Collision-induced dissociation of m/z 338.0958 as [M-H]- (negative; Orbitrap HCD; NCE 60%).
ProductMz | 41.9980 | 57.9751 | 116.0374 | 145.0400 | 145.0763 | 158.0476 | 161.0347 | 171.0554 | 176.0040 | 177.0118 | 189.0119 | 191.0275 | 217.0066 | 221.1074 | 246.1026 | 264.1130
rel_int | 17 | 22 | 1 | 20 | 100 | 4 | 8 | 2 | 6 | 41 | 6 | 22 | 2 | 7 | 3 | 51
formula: C18H17N3O2S
smiles: Cc1cccc(C)c1NC(=O)CSc1nc(=O)c2ccccc2[nH]1
